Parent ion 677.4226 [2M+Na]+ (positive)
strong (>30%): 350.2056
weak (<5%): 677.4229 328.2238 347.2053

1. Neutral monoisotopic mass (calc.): 327.2158
2. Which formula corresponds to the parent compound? C16H29N3O4
3. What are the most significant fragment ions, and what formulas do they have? 350.2056 C16H29N3NaO4+
4. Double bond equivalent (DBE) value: 4
5. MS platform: Bruker timsTOF Pro 2
6. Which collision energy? 20 eV
7. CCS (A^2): 257.8
